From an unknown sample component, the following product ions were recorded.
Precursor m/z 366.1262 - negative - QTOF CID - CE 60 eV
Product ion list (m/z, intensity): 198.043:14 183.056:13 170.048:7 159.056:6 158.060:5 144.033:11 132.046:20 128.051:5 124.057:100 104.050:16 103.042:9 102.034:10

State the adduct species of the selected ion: [M-H]-. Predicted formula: C20H18FN3O3. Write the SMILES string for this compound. Cc1ccc(F)c(NC(=O)C23CCC(=O)N2c2ccccc2C(=O)N3C)c1.
